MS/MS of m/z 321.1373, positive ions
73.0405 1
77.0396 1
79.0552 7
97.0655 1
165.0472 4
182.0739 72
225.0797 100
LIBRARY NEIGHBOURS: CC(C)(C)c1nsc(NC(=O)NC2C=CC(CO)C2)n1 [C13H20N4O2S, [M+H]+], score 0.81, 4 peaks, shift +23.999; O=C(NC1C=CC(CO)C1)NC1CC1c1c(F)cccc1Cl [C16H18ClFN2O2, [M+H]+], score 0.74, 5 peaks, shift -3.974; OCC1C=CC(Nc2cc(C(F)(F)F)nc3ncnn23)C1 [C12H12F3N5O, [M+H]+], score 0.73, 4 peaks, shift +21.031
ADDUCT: [M+H]+
CANDIDATE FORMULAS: C12H18F2N4O4 (+1.3 ppm), C15H20N4O2S (-2.1 ppm), C17H21ClN2O2 (+2.7 ppm), C7H22ClFN8OS (-3.0 ppm), C10H18ClFN8O (+7.5 ppm); 50 CHNOPSFCl formulas within 10 ppm
FORMULA: C17H21ClN2O2
SMILES: O=C(NCC1(c2ccccc2Cl)CC1)NC1C=CC(CO)C1
INSTRUMENT: Bruker timsTOF Pro 2
COLLISION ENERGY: 20 eV
CCS: 170.7
